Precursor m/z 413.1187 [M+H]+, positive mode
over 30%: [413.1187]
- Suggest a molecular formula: C19H17FN6O2S
- MS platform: Orbitrap ID-X
- CE: NCE 20%
